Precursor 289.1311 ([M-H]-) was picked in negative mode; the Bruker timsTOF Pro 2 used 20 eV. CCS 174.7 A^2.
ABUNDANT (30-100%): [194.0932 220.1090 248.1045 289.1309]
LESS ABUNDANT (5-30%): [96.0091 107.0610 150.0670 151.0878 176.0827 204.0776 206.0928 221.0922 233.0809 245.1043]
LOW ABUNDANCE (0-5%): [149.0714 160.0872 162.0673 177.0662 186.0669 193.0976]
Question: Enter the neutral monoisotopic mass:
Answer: 290.1379
Question: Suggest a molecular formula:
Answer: C14H18N4O3
Question: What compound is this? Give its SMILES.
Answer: Cc1cc(CNC(=O)c2n[nH]c3c2CC(C)OC3C)on1
Question: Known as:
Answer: rac-(5R,7S)-5,7-dimethyl-N-[(3-methyl-1,2-oxazol-5-yl)methyl]-1H,4H,5H,7H-pyrano[3,4-c]pyrazole-3-carboxamide
